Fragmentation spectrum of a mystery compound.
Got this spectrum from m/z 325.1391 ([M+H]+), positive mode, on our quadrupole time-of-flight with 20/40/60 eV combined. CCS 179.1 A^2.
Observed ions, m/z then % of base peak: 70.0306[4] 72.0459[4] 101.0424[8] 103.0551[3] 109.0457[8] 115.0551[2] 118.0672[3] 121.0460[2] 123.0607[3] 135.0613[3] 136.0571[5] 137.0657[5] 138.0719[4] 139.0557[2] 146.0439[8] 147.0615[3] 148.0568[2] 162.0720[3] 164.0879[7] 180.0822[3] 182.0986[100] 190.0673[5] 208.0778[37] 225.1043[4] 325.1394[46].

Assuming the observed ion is [M+H]+, M is 325.1391 - 1.0073 = 324.1318 Da.
Formula: C16H21FN2O2S, +3.2 ppm, RDBE 7 (one of 50 candidates at 10 ppm).
Going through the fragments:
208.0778 C11H11FNO2+, loss of C5H11NS
190.0673 C11H9FNO+, loss of C5H13NOS
182.0986 C10H13FNO+, loss of C6H9NOS
164.0879 C10H11FN+, loss of C6H11NO2S
138.0719 C8H9FN+, loss of C8H13NO2S
136.0571 C8H7FN+, loss of C8H15NO2S
109.0457 C7H6F+, loss of C9H16N2O2S; fluorobenzyl
101.0424 C5H9S+, loss of C11H13FN2O2
72.0459 C3H6NO+, loss of C13H16FNOS
Observed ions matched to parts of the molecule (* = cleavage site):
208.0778 *C(=O)N1CCOC(c2cccc(F)c2)C1
182.0986 *N1CCOC(c2cccc(F)c2)C1
109.0457 *C(*)c1cccc(F)c1
101.0424 *C1CCSCC1
Assigned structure O=C(NC1CCSCC1)N1CCOC(c2cccc(F)c2)C1; molecular formula C16H21FN2O2S.
